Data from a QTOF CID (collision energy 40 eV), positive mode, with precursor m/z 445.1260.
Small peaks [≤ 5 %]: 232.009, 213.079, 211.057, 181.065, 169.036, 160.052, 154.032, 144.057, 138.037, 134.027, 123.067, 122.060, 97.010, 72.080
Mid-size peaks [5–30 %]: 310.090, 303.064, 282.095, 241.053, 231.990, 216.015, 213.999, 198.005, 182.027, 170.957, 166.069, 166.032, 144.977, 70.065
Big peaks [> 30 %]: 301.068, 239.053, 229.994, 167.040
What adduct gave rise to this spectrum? [M+H]+. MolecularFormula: C22H24N2O4S2. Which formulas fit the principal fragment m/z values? 301.068 C12H17N2O3S2+, 229.994 C8H8NO3S2+, 167.040 C8H9NOS+, 166.032 C8H8NOS+, 70.065 C4H8N+. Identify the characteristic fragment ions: 70.065 = pyrrolinium (proline/pyrrolidine immonium). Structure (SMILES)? O=C(Cc1ccc(S(=O)(=O)N2CCCC2)s1)NCCOc1ccc2ccccc2c1.
